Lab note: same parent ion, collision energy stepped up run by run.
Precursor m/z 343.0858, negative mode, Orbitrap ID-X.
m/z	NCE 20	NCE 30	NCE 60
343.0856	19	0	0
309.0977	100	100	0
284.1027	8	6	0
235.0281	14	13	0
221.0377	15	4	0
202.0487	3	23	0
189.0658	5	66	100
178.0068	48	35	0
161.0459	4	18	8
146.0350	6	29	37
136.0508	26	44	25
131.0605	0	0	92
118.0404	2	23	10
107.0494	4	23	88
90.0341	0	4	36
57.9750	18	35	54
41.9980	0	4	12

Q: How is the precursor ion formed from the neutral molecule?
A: [M-H]-
Q: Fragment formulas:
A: 235.0281 C9H7N4O2S-; 221.0377 C10H9N2O2S-; 178.0068 C7H4N3OS-; 136.0508 C6H6N3O-; 118.0404 C6H4N3-; 107.0494 C7H7O-; 90.0341 C6H4N-; 57.9750 CNS-
Q: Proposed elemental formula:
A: C16H16N4O3S
Q: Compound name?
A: N-[(2-isonicotinoylhydrazino)carbothioyl]-2-(3-methylphenoxy)acetamide
Q: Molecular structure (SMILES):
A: Cc1cccc(OCC(=O)NC(=S)NNC(=O)c2ccncc2)c1
